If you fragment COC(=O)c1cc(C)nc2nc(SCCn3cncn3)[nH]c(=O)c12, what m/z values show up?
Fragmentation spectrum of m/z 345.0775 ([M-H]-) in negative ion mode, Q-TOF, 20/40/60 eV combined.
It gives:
>30%: 276.0452 [C12H10N3O3S-] 345.0766 [C14H13N6O3S-] 250.0289 [C10H8N3O3S-]
5-30%: 68.0255 [C2H2N3-] 186.0308 [C9H4N3O2-]
<5%: 244.0177 [C11H6N3O2S-]
CCS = 179.9
